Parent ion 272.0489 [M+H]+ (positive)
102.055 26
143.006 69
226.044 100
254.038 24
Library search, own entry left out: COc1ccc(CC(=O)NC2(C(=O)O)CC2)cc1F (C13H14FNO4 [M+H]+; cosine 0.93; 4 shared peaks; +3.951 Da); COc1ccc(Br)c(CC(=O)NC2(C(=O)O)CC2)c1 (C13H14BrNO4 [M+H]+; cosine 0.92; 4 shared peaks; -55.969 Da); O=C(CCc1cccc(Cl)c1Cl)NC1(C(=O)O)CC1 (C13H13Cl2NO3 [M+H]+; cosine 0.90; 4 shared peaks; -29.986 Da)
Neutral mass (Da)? 271.0411
Which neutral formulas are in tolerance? C13H9N3O2S (+0.3 ppm), C12H11ClFNO3 (+1.8 ppm), C11H14NO3PS (-5.8 ppm); 31 CHNOPSFCl formulas within 10 ppm
Neutral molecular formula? C12H11ClFNO3
Which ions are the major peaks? 254.038 C12H10ClFNO2+, 226.044 C11H10ClFNO+, 143.006 C7H5ClF+, 102.055 C4H8NO2+
Molecule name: 1-[2-(2-chloro-6-fluorophenyl)acetamido]cyclopropane-1-carboxylic acid
SMILES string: O=C(Cc1c(F)cccc1Cl)NC1(C(=O)O)CC1
Which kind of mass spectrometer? Bruker timsTOF Pro 2
Collision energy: 20 eV
Collision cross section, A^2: 151.5
